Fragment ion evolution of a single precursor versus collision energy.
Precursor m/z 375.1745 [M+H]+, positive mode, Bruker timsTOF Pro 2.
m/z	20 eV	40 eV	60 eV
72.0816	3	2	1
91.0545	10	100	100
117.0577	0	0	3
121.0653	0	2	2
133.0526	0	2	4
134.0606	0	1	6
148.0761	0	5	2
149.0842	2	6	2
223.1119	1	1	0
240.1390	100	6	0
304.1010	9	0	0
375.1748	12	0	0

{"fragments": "91.0545 C7H7+", "formula": "C20H26N2O3S", "smiles": "COc1ccc(C(CNS(=O)(=O)Cc2ccccc2)N2CCCC2)cc1"}
